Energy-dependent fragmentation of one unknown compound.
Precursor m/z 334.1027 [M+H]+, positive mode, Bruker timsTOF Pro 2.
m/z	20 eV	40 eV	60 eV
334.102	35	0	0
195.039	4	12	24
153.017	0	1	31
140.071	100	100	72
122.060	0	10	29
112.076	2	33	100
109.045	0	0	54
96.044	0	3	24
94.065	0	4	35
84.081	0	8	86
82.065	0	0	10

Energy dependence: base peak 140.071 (C7H10NO2+) at low CE -> 112.076 (C6H10NO+) at high CE.
1. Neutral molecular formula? C16H16FN3O2S
2. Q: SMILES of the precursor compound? C1CN(C)C(=O)CC1C(=O)Nc1ncc(-c2cccc(F)c2)s1
